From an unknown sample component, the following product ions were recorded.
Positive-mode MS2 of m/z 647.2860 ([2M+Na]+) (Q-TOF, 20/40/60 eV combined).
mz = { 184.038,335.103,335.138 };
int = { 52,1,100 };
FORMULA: C18H20N2O3
SMILES: COc1ccc(CN(C)C(=O)c2cc3c([nH]c2=O)CCC3)cc1
